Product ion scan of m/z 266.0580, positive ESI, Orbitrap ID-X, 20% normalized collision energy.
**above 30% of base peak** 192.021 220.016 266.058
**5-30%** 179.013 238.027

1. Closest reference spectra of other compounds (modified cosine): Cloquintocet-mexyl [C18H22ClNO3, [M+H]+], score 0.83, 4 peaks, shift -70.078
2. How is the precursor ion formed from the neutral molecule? [M+H]+
3. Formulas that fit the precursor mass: C13H12ClNO3 (+0.6 ppm), C9H10F3N3OS (+4.0 ppm), C9H13F2N3S2 (-4.4 ppm); 18 CHNOPSFCl formulas within 5 ppm
4. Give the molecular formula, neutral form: C13H12ClNO3
5. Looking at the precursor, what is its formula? C13H13ClNO3+
6. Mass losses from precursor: C2H4 (ethylene) to 238.027, C2H6O (ethanol) to 220.016
7. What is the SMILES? c1ccnc2c(OCC(=O)OCC)ccc(Cl)c12
